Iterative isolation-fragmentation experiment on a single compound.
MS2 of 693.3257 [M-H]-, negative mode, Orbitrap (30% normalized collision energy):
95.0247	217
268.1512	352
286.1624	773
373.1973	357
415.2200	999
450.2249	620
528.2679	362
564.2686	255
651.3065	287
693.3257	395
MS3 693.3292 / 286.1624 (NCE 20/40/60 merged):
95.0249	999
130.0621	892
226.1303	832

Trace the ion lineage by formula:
C33H42FN10O6-, minus C23H22FN3O3 gives C10H20N7O3-
1. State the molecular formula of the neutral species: C33H43FN10O6
2. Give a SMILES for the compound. Fc1ccc(CC(N)C(=O)N2CC(O)CC2C(=O)NC(CCCN=C(N)N)C(=O)NCC(=O)NC(Cc2c[nH]c3ccccc23)C(N)=O)cc1
3. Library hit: Nemifitide
